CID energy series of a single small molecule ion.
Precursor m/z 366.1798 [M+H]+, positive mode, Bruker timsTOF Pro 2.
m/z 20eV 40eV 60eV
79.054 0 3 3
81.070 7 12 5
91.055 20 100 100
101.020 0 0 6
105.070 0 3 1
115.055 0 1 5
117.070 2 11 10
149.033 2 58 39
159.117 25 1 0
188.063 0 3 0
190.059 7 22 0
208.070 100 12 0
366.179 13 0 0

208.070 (C7H9F3N3O+) dominates at low energy and 91.055 (C7H7+) at high energy.
Which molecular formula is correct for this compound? C19H22F3N3O
Structure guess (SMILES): c1(C2CCC(N(C)C(=O)Cn3ccc(C(F)(F)F)n3)CC2)ccccc1
